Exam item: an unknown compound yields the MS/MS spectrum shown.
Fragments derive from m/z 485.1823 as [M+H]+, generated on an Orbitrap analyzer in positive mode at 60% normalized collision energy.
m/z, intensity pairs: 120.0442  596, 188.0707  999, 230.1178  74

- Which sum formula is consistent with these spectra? C27H24N4O5
- Structure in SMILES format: Cc1oc(-c2ccc(OC(C)C)cc2)nc1Cn1ccn2nc(-c3ccc4c(c3)OCO4)cc2c1=O
